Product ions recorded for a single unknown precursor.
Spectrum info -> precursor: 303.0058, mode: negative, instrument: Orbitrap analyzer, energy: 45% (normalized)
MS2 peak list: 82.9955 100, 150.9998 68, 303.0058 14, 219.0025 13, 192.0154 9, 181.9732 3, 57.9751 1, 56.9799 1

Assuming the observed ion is [M-H]-, M is 303.0058 + 1.0073 = 304.0131 Da.
38 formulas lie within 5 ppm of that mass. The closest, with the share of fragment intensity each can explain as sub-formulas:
C11H7F3N2O3S +0.4 ppm, 99%
C8H12Cl2F2N4S +1.0 ppm, 99%
C14H9FN2OS2 -3.1 ppm, 100%
C6H8ClF3N6OS +3.2 ppm, 100%
C6H11ClF2N6S2 -4.1 ppm, 100%
Coverage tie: C14H9FN2OS2 and C6H11ClF2N6S2. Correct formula C14H9FN2OS2, mass error -3.1 ppm, RDBE 11.
Can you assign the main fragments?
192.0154 C9H5FN2S-, loss of C5H3OS
82.9955 C4H3S-, loss of C10H5FN2OS
With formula C14H9FN2OS2, the structure that explains the spectrum is O=C(Nc1nc(-c2ccc(F)cc2)cs1)c1cccs1.
